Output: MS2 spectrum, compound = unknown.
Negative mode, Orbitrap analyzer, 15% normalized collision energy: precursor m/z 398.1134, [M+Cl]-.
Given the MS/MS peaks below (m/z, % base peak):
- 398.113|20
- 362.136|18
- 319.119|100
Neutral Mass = 363.1444
Precursor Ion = C18H17ClN7O2-
Fragments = 362.136 C18H16N7O2-
Formula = C18H17N7O2
Groups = amide; benzene ring
Smiles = NC(=O)C1Cc2ccccc2CN1C(=O)c1cccc(-n2nnnc2N)c1
